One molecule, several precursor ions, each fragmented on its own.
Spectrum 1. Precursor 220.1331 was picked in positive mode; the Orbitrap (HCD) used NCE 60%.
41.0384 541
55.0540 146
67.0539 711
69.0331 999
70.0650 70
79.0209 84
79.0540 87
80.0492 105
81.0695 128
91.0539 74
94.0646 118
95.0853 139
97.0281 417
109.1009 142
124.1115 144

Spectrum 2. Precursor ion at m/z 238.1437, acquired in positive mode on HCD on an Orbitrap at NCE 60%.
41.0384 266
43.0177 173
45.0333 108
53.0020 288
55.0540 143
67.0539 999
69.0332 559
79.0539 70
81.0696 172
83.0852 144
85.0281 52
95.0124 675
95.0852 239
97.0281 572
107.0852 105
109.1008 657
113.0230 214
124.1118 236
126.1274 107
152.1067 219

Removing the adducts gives 237.1364 from 220.1331 as [M+H-H2O]+; 237.1364 from 238.1437 as [M+H]+.
FORMULA	C13H19NO3
FRAGMENTS	from the [M+H]+ precursor, 109.1008 C8H13+, 97.0281 C5H5O2+, 95.0124 C5H3O2+, 69.0332 C4H5O+, 67.0539 C5H7+
SMILES	O=C(O)C1(C(=O)N2CC3CCCCC3C2)CC1
